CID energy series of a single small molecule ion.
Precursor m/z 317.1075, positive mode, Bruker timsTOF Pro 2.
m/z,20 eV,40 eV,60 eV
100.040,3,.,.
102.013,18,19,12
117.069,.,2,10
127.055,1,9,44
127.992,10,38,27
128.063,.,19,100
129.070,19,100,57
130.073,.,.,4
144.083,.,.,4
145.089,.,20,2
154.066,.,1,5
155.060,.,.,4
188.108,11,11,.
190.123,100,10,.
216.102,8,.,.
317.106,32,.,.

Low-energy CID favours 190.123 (C12H16NO+), whereas high-energy CID favours 128.063 (C10H8+).
ADDUCT	[M+H]+
FORMULA	C15H16N4O2S
SMILES	O=C(Nc1nncs1)N1CCOC2(CCc3ccccc32)C1
